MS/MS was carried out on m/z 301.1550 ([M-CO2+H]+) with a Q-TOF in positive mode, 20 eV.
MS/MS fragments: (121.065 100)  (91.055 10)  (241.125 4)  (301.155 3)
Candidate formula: C18H20N2O5. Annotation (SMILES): COc1ccccc1CNC(=O)NCCOc1ccc2c(c1)OCO2.
